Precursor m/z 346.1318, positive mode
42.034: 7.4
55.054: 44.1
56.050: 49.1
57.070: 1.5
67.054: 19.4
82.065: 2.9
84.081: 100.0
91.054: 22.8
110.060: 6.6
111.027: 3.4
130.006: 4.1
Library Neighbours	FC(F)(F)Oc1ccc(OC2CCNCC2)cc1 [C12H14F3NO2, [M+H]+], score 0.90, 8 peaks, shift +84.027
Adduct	[M+H]+
Candidate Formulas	C18H20ClN3O2 (+0.3 ppm), C15H24Cl2F3N (+2.1 ppm), C15H21ClFN3O3 (-3.0 ppm); 31 CHNOPSFCl formulas within 5 ppm
Formula	C18H20ClN3O2
Fragments	130.006 C5H5ClNO+; 110.060 C6H8NO+; 91.054 C7H7+; 84.081 C5H10N+; 67.054 C5H7+; 56.050 C3H6N+; 55.054 C4H7+; 42.034 C2H4N+
Smiles	O=C(NCc1ccccc1)N1CCC(Oc2ncccc2Cl)CC1
Instrument	Orbitrap ID-X
Collision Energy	NCE 60%
